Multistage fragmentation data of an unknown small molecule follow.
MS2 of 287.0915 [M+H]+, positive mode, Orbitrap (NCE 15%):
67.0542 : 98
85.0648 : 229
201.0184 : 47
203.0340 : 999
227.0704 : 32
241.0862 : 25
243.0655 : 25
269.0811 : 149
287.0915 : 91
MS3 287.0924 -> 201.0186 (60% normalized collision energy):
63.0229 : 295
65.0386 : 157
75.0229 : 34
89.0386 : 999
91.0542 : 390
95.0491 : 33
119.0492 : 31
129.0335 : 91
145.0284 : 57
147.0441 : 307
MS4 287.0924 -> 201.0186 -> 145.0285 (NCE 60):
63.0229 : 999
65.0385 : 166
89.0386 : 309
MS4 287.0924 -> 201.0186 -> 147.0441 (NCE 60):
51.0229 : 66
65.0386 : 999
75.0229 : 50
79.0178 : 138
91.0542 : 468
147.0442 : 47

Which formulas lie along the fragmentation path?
C16H15O5+ -(C5H10O)-> C11H5O4+ -(C2O2)-> C9H5O2+
{"formula": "C16H14O5", "np_class": "Shikimates and Phenylpropanoids; Coumarins; Furocoumarins", "smiles": "CC1(C)OC1COc1c2occc2cc2ccc(=O)oc12", "name": "Heraclenin", "main_family": "Apiaceae"}
